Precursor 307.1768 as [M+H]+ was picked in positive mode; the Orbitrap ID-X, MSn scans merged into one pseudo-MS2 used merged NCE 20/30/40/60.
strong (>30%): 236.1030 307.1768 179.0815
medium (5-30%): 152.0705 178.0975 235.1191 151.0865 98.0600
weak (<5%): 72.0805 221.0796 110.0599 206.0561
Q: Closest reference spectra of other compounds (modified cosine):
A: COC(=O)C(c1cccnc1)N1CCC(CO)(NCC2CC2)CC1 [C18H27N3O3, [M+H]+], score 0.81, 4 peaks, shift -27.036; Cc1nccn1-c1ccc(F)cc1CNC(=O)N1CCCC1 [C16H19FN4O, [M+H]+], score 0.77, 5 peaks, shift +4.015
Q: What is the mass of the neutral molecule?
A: 306.1692
Q: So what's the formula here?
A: C15H22N4O3
Q: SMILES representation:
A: c12ncc(CC)c(NC(CC)CO)c1c(=O)n(C)c(=O)n2C
